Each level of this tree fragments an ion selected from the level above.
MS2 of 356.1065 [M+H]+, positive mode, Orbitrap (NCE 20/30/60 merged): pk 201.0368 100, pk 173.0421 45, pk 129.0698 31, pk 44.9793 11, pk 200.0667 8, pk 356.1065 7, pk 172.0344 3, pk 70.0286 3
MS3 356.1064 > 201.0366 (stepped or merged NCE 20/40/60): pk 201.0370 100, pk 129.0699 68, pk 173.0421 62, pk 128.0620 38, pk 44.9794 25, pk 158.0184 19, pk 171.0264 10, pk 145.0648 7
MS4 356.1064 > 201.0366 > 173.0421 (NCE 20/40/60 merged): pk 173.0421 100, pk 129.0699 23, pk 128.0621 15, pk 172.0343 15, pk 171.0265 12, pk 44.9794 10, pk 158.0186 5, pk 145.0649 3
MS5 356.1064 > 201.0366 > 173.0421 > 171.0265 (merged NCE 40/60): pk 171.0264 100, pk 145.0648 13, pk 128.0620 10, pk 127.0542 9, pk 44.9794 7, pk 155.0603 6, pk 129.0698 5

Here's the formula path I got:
C18H18N3O3S+ -(C6H9N3O2)-> C12H9OS+ -(CO)-> C11H9S+ -(H2)-> C11H7S+
Provide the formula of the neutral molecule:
C18H17N3O3S
Identify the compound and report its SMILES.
Cc1ccc(-c2ccsc2C(=O)N2CCN3C(=O)NC(=O)C3C2)cc1
